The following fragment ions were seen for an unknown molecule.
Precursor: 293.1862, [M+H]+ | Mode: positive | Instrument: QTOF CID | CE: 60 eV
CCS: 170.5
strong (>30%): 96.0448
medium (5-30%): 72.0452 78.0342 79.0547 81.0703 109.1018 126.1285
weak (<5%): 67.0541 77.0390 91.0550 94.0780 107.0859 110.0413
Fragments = 109.1018 C8H13+; 96.0448 C5H6NO+; 78.0342 C5H4N+
Formula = C16H24N2O3
Rdbe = 6
Smiles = CC1(C)CCCC1(CO)NC(=O)CCn1ccccc1=O
